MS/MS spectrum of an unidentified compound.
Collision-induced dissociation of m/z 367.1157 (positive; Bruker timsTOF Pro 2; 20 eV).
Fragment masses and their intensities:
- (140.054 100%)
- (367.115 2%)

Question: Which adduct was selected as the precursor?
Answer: [M+H]+
Question: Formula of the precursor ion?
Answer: C17H23N2O3S2+
Question: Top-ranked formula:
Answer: C17H22N2O3S2
Question: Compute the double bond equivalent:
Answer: 8
Question: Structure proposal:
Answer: CC1(C)Cc2cccc(S(=O)(=O)NC(C)(C)c3nc(C)cs3)c2O1
